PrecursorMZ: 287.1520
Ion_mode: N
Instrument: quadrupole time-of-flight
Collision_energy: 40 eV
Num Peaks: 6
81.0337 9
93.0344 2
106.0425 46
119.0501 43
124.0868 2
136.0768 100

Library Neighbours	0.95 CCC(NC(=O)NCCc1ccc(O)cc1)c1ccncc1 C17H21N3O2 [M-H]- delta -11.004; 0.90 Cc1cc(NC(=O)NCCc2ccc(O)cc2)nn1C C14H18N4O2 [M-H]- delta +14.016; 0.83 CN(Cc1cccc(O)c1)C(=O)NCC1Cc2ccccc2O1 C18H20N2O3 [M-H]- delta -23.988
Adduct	[M-H]-
Candidate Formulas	C10H23F3N4S (-1.0 ppm), C15H20N4O2 (+2.3 ppm), C10H21ClN8 (+5.2 ppm), C9H22F2N4O4 (-5.7 ppm), C10H20F4N4O (+6.8 ppm); 15 CHNOPSFCl formulas within 10 ppm
Formula	C15H20N4O2
Precursor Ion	C15H19N4O2-
Smiles	CC(C)n1cc(NC(=O)NCCc2ccc(O)cc2)cn1
Name	1-[2-(4-hydroxyphenyl)ethyl]-3-[1-(propan-2-yl)-1H-pyrazol-4-yl]urea
